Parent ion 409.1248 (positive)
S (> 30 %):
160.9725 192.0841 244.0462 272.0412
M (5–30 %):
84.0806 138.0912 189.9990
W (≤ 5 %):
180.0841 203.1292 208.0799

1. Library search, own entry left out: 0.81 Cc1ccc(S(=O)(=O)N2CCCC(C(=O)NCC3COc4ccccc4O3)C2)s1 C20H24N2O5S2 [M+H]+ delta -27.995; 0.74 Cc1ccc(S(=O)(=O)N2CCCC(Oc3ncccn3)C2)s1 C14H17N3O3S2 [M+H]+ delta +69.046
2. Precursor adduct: [M+H]+
3. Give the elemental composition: C19H24N2O4S2
4. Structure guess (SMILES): COc1ccc(NC(=O)C2CCCN(S(=O)(=O)c3ccc(C)s3)C2)cc1C
5. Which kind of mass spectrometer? Orbitrap ID-X
6. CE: 30% (normalized)
